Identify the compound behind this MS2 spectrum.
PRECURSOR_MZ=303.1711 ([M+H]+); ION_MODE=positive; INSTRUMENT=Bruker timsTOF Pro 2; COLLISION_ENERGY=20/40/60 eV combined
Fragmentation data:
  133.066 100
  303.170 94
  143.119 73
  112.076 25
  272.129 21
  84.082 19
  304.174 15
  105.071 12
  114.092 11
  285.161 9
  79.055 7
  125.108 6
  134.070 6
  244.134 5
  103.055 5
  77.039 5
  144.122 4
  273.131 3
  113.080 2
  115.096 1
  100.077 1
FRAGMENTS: 143.119 C7H15N2O+, 133.066 C9H9O+, 112.076 C6H10NO+
DIAGNOSTIC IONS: 84.082 = tetrahydropyridinium (piperidine type)
FORMULA: C17H22N2O3
RDBE: 8
GROUPS: amide, benzene ring, piperidine
SMILES: CNC(=O)C1CCCN(C(=O)Cc2ccc3c(c2)CCO3)C1
